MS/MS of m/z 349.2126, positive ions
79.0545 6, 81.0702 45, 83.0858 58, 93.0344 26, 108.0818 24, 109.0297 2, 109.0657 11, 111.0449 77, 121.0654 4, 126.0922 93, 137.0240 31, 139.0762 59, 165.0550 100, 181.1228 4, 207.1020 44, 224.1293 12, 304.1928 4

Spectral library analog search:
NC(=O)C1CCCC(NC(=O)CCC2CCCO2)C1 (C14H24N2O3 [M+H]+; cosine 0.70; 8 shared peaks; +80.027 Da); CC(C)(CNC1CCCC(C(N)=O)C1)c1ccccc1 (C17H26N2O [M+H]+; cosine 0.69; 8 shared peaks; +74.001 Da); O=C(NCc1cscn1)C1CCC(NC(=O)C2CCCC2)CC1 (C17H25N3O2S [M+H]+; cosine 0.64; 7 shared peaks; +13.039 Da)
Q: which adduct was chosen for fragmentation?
[M+H]+
Which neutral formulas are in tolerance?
C19H28N2O4 (+1.2 ppm), C12H25FN8O3 (+5.6 ppm), C10H27F3N8S (+6.2 ppm), C17H27F3N2O2 (+8.2 ppm); 30 CHNOPSFCl formulas within 10 ppm
Chemical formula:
C19H28N2O4
Annotate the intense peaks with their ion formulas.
165.0550 C9H9O3+; 139.0762 C8H11O2+; 126.0922 C7H12NO+
Mass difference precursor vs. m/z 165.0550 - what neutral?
C10H20N2O
Identify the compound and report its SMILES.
CCCOc1ccc(C(=O)NC2CCC(C(N)=O)CC2)cc1OCC
Which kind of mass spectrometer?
Bruker timsTOF Pro 2
Energy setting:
40 eV
Collision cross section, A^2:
198.1
